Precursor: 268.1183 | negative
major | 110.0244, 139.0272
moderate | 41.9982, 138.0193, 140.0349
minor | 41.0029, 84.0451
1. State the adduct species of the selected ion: [M-H]-
2. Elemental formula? C13H19NO5
3. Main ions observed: 140.0349 C6H6NO3-, 139.0272 C6H5NO3-, 138.0193 C6H4NO3-, 110.0244 C5H4NO2-, 41.9982 CNO-
4. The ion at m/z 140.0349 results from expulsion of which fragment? C7H12O2
5. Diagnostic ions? 41.9982 = cyanate
6. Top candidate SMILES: COC(O)(CC(C)C)C1Oc2cc(C)[nH]c(=O)c2O1
7. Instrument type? Orbitrap ID-X
8. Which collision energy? 60% (normalized)
